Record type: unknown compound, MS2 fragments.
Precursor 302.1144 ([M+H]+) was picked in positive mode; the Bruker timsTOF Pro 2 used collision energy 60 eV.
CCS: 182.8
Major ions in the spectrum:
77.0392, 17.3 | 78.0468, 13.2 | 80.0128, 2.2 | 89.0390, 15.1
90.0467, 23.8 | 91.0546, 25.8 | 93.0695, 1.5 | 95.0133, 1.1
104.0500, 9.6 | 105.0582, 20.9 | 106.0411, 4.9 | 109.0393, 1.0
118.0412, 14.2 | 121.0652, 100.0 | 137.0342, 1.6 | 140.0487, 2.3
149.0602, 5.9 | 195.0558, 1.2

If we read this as [M+H]+, the neutral should be 302.1144 - 1.0073 = 301.1071 Da.
Formula: C15H15N3O4, +2.9 ppm, RDBE 10 (one of 39 candidates at 10 ppm).
Formulas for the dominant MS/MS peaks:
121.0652 C8H9O+, loss of C7H7N3O3
118.0412 C6H4N3+, loss of C9H12O4
105.0582 C7H7N+, loss of C8H9N2O4
91.0546 C7H7+, loss of C8H9N3O4; benzyl/tropylium
90.0467 C7H6+, loss of C8H10N3O4
89.0390 C7H5+, loss of C8H11N3O4
77.0392 C6H5+, loss of C9H11N3O4; phenyl
Each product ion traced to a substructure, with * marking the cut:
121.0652 *Cc1ccc(C(*)=O)cc1
105.0582 *NCc1ccc(*)cc1
91.0546 *Cc1ccc(*)cc1
90.0467 *Cc1ccc(*)cc1
Conclusion: methyl 4-{[(1-methyl-6-oxo-1,6-dihydropyridazin-3-yl)formamido]methyl}benzoate, C15H15N3O4, COC(=O)c1ccc(CNC(=O)c2ccc(=O)n(C)n2)cc1.
